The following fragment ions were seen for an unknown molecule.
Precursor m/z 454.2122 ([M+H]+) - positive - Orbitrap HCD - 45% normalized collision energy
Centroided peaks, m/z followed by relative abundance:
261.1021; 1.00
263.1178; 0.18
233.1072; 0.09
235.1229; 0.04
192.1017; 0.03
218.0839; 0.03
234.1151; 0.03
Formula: C28H27N3O3
Give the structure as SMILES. COc1cc2c(cc1OC)CN(C(=O)C=Cc1c(-c3ccccc3)n(C)c3ncccc13)CC2
Exam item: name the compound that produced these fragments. SIS3 free base
